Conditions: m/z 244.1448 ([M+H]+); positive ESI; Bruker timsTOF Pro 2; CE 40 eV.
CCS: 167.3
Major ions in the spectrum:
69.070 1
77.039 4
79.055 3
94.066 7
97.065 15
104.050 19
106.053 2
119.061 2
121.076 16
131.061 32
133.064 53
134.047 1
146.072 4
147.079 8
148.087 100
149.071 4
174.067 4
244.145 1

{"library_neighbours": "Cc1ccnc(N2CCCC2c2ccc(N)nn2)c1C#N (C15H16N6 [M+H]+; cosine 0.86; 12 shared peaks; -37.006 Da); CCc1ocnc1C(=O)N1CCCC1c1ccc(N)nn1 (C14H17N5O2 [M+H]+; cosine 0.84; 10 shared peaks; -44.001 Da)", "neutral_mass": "243.1372", "candidate_formulas": "C6H19ClFN7 (+0.3 ppm), C14H17N3O (+1.5 ppm), C13H22ClNO (-6.0 ppm), C9H17F4N3 (+6.8 ppm), C8H19F2N3O3 (-7.9 ppm); 8 CHNOPSFCl formulas within 10 ppm", "formula": "C14H17N3O", "precursor_ion": "C14H18N3O+", "smiles": "Cc1cc(NC(=O)C2CC2(C)C)cc2[nH]ncc12"}
